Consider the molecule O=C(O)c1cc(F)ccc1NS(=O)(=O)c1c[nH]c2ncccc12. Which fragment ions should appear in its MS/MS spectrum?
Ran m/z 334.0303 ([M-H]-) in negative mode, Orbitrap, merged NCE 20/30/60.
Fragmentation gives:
	108.0250  3
	109.0328  11
	110.0406  23
	117.0453  100
	124.0199  2
	132.0324  4
	152.0147  9
	153.0225  3
	154.0303  14
	179.9992  2
	199.0670  10
	215.9766  30
	226.0779  17
	254.0729  8
	290.0399  78
	334.0298  59
